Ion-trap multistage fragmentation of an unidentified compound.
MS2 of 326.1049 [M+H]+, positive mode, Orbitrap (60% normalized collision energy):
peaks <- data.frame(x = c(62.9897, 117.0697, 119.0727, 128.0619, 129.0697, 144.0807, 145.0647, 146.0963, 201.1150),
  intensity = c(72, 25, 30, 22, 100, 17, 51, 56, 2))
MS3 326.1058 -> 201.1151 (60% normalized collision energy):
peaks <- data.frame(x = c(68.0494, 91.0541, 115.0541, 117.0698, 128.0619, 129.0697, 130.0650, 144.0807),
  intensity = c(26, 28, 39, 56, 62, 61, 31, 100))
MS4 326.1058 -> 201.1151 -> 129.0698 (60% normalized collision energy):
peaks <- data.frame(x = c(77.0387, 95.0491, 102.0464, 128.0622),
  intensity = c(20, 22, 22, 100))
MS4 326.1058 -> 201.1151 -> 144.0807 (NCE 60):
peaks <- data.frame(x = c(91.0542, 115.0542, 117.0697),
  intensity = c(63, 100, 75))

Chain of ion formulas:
C15H20NO5S+ -(C2H5O4S)-> C13H15NO+ -(C3H6NO)-> C10H9+
C15H20NO5S+ -(C2H5O4S)-> C13H15NO+ -(C3H5O)-> C10H10N+
1. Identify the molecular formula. C15H19NO5S
2. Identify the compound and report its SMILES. CC(C(=O)N1CC(C(=O)O)C(c2ccccc2)C1)S(C)(=O)=O
